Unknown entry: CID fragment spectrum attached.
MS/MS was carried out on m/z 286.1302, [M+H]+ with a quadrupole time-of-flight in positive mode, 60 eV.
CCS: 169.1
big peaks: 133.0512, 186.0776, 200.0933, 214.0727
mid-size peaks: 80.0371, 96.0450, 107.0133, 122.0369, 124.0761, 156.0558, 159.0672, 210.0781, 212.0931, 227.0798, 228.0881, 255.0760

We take [M+H]+, so the intact neutral weighs 286.1302 - 1.0073 = 285.1229 Da.
Within 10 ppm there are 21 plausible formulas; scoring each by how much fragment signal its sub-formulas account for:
C14H15N5O2 +1.2 ppm, 100%
C10H20FNO7 +1.9 ppm, 80%
C12H20N3O3P -4.6 ppm, 94%
C13H19NO6 +5.9 ppm, 96%
The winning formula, C14H15N5O2, shows a +1.2 ppm deviation and RDBE 10.
Top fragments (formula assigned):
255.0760 C12H9N5O2+, loss of C2H7
228.0881 C11H10N5O+, loss of C3H6O
212.0931 C11H10N5+, loss of C3H6O2 (methyl acetate or propionic acid)
210.0781 C11H8N5+, loss of C3H8O2
133.0512 C6H5N4+, loss of C8H11NO2
The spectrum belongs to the C14H15N5O2 compound COc1cc(Nc2ncnc3c2cnn3C)cc(OC)c1.
